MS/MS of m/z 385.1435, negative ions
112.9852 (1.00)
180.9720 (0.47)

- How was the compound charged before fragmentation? [M+Cl]-
- Monoisotopic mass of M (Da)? 350.1743
- Predicted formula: C20H22N4O2
- MS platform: Orbitrap ID-X
- CE: NCE 20
